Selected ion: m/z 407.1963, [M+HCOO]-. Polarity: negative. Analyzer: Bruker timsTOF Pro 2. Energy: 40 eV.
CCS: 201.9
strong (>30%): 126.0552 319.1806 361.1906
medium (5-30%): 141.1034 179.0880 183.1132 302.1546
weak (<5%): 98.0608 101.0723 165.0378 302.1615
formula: C23H26N2O2
groups: amide, benzene ring
smiles: CC(=O)NCCCC(=O)NCC1CC2c3ccccc3C1c1ccccc12
name: 4-acetamido-N-({tetracyclo[6.6.2.0^{2,7}.0^{9,14}]hexadeca-2,4,6,9,11,13-hexaen-15-yl}methyl)butanamide
